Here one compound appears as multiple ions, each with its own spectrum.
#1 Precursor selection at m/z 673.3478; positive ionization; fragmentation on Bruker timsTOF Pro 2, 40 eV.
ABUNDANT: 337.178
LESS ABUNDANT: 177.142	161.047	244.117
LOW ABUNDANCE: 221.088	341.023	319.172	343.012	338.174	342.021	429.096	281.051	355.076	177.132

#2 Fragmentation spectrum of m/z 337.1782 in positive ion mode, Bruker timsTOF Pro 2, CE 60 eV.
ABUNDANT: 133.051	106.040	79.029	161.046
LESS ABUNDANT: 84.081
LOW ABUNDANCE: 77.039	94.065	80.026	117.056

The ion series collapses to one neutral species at 336.1703 from 673.3478 as [2M+H]+, 336.1709 from 337.1782 as [M+H]+.
{"formula": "C18H20N6O", "fragments": "from the [2M+H]+ precursor, 337.178 C18H21N6O+; 244.117 C12H14N5O+; 161.047 C7H5N4O+", "name": "1-[4-(phenylamino)piperidin-1-yl]-2-{[1,2,4]triazolo[1,5-a]pyrimidin-2-yl}ethan-1-one", "smiles": "C1(Nc2ccccc2)CCN(C(=O)Cc2nc3ncccn3n2)CC1"}
